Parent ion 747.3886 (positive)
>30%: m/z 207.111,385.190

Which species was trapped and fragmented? [2M+Na]+. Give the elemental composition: C23H26N2O2. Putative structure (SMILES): CC(=O)NCCCC(=O)NCC1CC2c3ccccc3C1c1ccccc12. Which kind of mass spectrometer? Bruker timsTOF Pro 2. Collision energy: 60 eV. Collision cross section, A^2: 278.1.
